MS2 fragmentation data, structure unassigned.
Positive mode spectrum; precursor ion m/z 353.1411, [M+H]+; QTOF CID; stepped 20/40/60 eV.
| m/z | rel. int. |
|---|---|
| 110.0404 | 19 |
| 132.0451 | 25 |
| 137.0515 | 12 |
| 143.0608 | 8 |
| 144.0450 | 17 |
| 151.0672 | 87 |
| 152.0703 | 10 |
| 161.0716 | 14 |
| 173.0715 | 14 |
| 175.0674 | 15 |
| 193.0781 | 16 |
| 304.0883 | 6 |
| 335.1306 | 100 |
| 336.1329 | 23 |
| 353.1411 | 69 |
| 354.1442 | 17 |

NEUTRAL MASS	352.1336
PRECURSOR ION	C19H18FN4O2+
FRAGMENTS	335.1306 C19H16FN4O+; 151.0672 C8H8FN2+; 110.0404 C6H5FN+
NEUTRAL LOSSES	H2O (water) to 335.1306
FORMULA	C19H17FN4O2
RDBE	13
GROUPS	lactam; aniline nitrogen; benzene ring; pyrimidine; aryl fluoride
SMILES	Cn1c(CN2CCC(=O)Nc3cc(F)ccc32)nc2ccccc2c1=O
